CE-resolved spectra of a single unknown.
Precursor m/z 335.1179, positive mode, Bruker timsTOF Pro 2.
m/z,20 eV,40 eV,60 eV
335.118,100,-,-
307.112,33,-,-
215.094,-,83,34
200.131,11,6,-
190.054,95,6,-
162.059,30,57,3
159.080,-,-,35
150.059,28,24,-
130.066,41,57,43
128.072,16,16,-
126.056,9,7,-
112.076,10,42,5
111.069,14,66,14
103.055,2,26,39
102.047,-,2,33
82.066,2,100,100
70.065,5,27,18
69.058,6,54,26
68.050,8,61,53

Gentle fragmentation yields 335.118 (C15H19N4O3S+) as the main ion, while stronger fragmentation makes 82.066 (C5H8N+) the main ion.
{"adduct": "[M+H]+", "fragments": "215.094 C11H11N4O+, 190.054 C7H12NO3S+, 162.059 C6H12NO2S+, 150.059 C5H12NO2S+, 112.076 C6H10NO+, 82.066 C5H8N+, 70.065 C4H8N+, 69.058 C4H7N+", "formula": "C15H18N4O3S", "smiles": "CS(=O)(=O)C1CCN(C(=O)Cn2cc(-c3ccccc3)nn2)C1"}
